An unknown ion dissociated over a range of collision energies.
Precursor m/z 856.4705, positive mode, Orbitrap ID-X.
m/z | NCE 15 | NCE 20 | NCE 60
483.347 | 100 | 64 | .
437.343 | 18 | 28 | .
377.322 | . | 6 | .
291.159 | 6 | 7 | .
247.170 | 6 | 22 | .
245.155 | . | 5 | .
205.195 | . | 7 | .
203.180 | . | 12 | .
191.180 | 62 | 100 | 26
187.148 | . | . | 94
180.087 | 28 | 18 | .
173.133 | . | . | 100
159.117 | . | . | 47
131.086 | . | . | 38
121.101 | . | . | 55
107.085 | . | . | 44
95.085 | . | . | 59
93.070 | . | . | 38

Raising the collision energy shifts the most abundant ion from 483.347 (C31H47O4+) to 173.133 (C13H17+).
Question: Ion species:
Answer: [M+NH4]+
Question: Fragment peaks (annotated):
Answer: 483.347 C31H47O4+, 437.343 C30H45O2+, 247.170 C16H23O2+, 203.180 C15H23+, 191.180 C14H23+, 187.148 C14H19+, 173.133 C13H17+, 159.117 C12H15+
Question: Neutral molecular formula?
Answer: C43H66O16
Question: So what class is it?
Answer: Prenol lipids / Terpene glycosides
Question: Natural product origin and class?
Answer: Terpenoids > Triterpenoids
Question: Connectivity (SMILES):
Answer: COC(=O)C1(C)CCC2(C(=O)OC3OC(CO)C(O)C(O)C3O)CCC3(C)C(=CCC4C5(C)CCC(OC6OC(C(=O)O)C(O)C(O)C6O)C(C)(C)C5CCC43C)C2C1
Question: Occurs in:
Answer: Talinum fruticosum, Chenopodium quinoa
